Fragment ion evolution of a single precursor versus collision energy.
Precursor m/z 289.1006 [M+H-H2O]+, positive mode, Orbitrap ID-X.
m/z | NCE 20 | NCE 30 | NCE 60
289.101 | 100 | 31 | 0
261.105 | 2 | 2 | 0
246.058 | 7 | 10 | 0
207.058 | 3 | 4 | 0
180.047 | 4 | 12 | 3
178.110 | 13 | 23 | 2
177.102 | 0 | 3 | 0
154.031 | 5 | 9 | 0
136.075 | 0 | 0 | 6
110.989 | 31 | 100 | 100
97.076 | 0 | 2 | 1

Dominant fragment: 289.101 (C15H17N2O2S+) at low energy, 110.989 (C5H3OS+) at high energy.
1. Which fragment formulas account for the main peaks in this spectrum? 180.047 C9H10NOS+; 178.110 C10H14N2O+; 110.989 C5H3OS+
2. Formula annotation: C15H18N2O3S
3. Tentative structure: c1ccsc1C(=O)N1CCN(CC(O)c2ccco2)CC1
